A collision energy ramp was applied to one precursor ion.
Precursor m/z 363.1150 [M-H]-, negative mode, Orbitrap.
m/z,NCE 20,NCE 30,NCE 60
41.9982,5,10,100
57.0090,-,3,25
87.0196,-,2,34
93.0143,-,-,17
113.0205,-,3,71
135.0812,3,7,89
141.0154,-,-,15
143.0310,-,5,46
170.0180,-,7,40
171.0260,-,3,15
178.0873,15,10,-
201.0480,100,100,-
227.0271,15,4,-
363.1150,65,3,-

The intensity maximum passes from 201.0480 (C8H7F2N2O2-) at low energy to 41.9982 (CNO-) at high energy.
{"fragments": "227.0271 C9H5F2N2O3-, 201.0480 C8H7F2N2O2-, 178.0873 C10H12NO2-, 171.0260 C8H5F2O2-, 170.0180 C8H4F2O2-, 143.0310 C7H5F2O-, 141.0154 C7H3F2O-, 135.0812 C9H11O-", "formula": "C18H18F2N2O4", "class": "Phenylacetamides", "smiles": "CCc1c(C(=O)NNC(=O)C(O)c2cc(F)cc(F)c2)ccc(O)c1C"}
